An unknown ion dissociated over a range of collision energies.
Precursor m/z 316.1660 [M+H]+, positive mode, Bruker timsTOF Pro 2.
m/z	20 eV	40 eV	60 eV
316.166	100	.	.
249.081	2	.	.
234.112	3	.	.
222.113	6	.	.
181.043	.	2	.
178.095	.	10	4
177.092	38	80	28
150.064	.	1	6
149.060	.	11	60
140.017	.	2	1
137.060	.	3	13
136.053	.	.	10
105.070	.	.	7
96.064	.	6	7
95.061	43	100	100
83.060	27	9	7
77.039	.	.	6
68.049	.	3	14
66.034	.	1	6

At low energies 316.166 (C17H22N3O3+) dominates the spectrum; 95.061 (C5H7N2+) does so at high energies.
- Fragment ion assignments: 177.092 C11H13O2+; 149.060 C9H9O2+; 137.060 C8H9O2+; 136.053 C6H6N3O+; 95.061 C5H7N2+; 83.060 C4H7N2+; 68.049 C4H6N+
- Candidate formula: C17H21N3O3
- Tentative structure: Cc1n[nH]cc1CNC(=O)C(C)(C)c1ccc2c(c1)OCCO2
- Name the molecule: 2-(2,3-dihydro-1,4-benzodioxin-6-yl)-2-methyl-N-[(3-methyl-1H-pyrazol-4-yl)methyl]propanamide
